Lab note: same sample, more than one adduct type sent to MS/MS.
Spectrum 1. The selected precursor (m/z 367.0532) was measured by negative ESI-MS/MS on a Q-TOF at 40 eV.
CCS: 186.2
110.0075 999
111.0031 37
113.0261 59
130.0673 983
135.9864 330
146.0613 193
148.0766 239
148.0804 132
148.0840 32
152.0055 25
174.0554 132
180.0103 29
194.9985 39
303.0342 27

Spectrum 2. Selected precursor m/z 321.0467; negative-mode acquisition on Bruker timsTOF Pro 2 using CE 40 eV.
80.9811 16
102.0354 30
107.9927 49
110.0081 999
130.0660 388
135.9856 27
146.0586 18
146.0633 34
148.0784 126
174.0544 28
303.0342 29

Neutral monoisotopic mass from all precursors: 322.0550 from 367.0532 as [M+HCOO]-; 322.0540 from 321.0467 as [M-H]-.
Predicted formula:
C15H15ClN2O2S
Formula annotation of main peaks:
from the [M-H]- precursor, 148.0784 C9H10NO-, 130.0660 C9H8N-, 110.0081 C5H4NS-, 107.9927 C5H2NS-
Annotated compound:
1-[(5-chlorothiophen-2-yl)methyl]-3-[(1R,2S)-2-hydroxy-2,3-dihydro-1H-inden-1-yl]urea
Assigned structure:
O=C(NCc1ccc(Cl)s1)NC1c2ccccc2CC1O
